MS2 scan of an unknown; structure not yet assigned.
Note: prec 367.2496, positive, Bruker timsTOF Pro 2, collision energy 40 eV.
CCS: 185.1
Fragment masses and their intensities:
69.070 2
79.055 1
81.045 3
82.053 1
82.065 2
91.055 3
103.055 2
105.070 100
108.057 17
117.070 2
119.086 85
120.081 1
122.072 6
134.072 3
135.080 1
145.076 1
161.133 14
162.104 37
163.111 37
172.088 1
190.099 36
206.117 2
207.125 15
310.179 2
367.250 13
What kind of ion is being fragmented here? [M+H]+
Exact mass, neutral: 366.2420
What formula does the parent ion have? C22H31N4O+
Which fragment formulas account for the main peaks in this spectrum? 190.099 C10H12N3O+, 163.111 C11H15O+, 162.104 C9H12N3+, 108.057 C5H6N3+, 105.070 C8H9+
Peak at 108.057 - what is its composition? C5H6N3+
If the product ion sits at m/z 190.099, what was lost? C12H19N
Key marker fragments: 91.055 = benzyl/tropylium
Elemental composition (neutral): C22H30N4O
How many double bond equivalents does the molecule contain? 10
Substructure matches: amide; benzene ring; piperidine
Give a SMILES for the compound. Cc1cccc(C(NC(=O)C2CCN(c3cnccn3)CC2)C(C)(C)C)c1
